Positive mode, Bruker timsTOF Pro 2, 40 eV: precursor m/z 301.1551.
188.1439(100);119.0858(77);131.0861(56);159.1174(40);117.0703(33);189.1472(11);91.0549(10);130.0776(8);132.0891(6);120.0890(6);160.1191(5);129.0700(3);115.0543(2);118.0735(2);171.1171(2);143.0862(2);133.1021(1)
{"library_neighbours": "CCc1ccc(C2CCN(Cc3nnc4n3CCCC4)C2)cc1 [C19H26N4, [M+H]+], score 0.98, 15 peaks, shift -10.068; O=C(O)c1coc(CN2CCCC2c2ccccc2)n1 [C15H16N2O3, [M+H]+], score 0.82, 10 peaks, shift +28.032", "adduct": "[M+H]+", "neutral_mass": "300.1474", "candidate_formulas": "C10H20N8OS (-0.8 ppm), C17H20N2O3 (+1.4 ppm), C10H17FN8O2 (+6.6 ppm); 33 CHNOPSFCl formulas within 10 ppm", "formula": "C17H20N2O3", "fragments": "188.1439 C13H18N+; 159.1174 C12H15+; 131.0861 C10H11+; 130.0776 C10H10+; 129.0700 C10H9+; 119.0858 C9H11+; 117.0703 C9H9+; 91.0549 C7H7+", "smiles": "CCc1ccc(C2CCN(Cc3nc(C(=O)O)co3)C2)cc1", "name": "2-{[3-(4-ethylphenyl)pyrrolidin-1-yl]methyl}-1,3-oxazole-4-carboxylic acid"}
